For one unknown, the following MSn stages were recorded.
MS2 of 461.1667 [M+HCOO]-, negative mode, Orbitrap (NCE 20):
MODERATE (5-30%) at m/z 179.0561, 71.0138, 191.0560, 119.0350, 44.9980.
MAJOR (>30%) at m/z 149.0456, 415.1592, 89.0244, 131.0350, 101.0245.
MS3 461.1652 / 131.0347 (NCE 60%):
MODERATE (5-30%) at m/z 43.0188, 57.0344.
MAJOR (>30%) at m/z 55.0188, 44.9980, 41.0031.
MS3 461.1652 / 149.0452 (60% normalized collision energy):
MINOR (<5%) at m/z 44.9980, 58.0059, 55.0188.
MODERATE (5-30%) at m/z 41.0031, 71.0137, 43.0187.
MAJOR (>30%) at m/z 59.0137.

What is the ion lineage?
C20H29O12-, minus C15H22O8 gives C5H7O4-
C20H29O12-, minus C15H20O7 gives C5H9O5-
What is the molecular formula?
C19H28O10
Annotated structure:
OCC1OC(OCCc2ccccc2)C(OC2OCC(O)C(O)C2O)C(O)C1O
